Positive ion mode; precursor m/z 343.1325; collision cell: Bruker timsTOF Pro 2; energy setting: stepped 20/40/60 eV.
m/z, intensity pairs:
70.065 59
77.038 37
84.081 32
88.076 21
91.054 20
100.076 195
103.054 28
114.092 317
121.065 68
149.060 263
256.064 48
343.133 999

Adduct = [M+H]+
Neutral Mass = 342.1249
Precursor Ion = C15H23N2O5S+
Fragments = 149.060 C9H9O2+; 114.092 C6H12NO+; 100.076 C5H10NO+
Diagnostic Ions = 100.076 = methylene-morpholinium, 77.038 = phenyl
Formula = C15H22N2O5S
Rdbe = 6
Groups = carboxylic acid, tertiary amine, sulfonamide, benzene ring, morpholine
Smiles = Cc1cc(C(=O)O)cc(S(=O)(=O)NCCN2CCOCC2)c1C
